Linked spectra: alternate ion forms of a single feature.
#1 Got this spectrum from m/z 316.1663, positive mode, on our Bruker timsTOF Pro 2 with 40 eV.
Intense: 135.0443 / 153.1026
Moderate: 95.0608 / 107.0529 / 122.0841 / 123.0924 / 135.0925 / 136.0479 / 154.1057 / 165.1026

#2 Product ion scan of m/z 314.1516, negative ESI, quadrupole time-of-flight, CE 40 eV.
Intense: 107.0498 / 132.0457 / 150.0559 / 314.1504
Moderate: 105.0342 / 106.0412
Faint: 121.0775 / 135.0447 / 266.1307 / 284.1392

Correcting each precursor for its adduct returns 315.1590 from 316.1663 as [M+H]+, 315.1589 from 314.1516 as [M-H]-.
{"formula": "C17H21N3O3", "fragments": "from the [M-H]- precursor, 284.1392 C16H18N3O2-; 150.0559 C8H8NO2-; 132.0457 C8H6NO-; 107.0498 C7H7O-; 105.0342 C7H5O-", "smiles": "Cc1ccc(O)c(C(=O)NCC2CCOC2c2ccnn2C)c1"}
